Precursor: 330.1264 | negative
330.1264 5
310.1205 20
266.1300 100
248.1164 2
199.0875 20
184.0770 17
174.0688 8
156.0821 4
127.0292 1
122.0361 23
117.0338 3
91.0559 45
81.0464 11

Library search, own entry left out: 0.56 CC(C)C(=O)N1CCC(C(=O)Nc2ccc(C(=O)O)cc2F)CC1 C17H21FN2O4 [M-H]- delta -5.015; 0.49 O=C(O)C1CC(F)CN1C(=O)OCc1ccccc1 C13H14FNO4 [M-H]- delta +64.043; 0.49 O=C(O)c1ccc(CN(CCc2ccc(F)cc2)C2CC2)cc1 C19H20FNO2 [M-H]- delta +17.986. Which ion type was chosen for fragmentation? [M-H]-. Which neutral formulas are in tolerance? C17H18FN3O3 (+1.4 ppm), C10H26N3O5PS (+1.8 ppm), C17H21ClF3N (+6.7 ppm), C14H22FN3O3S (-8.8 ppm); 53 CHNOPSFCl formulas within 10 ppm. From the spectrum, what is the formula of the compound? C17H18FN3O3. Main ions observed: 266.1300 C16H16N3O-; 122.0361 C5H4N3O-; 91.0559 C7H7-. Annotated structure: C1(F)CN(C(=O)c2c(C(=O)O)cnn2C)CC1Cc1ccccc1. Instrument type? Bruker timsTOF Pro 2. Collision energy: 20/40/60 eV combined. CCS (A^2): 176.3.
